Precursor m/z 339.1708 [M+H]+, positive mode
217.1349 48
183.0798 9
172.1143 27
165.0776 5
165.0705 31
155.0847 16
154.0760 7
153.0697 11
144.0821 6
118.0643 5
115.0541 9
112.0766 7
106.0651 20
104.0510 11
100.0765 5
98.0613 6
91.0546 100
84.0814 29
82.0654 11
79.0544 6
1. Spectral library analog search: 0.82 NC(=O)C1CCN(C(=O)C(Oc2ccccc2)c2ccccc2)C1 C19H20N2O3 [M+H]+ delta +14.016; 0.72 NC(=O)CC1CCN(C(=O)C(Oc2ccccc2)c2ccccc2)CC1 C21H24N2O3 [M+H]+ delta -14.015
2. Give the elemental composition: C20H22N2O3
3. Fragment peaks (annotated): 217.1349 C13H17N2O+, 172.1143 C12H14N+, 165.0705 C13H9+, 155.0847 C12H11+, 106.0651 C7H8N+, 91.0546 C7H7+, 84.0814 C5H10N+, 82.0654 C5H8N+
4. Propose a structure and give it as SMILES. NC(=O)C1CCCN(C(=O)C(Oc2ccccc2)c2ccccc2)C1
5. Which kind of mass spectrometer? Bruker timsTOF Pro 2
6. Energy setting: 60 eV
7. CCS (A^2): 177.8
